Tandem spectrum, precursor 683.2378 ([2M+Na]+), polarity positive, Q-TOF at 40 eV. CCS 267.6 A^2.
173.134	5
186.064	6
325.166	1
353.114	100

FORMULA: C17H19ClN4O
FRAGMENTS: 186.064 C8H9N3NaO+
SMILES: Cn1nc(NC(=O)N2CCc3c(Cl)cccc3C2)cc1C1CC1
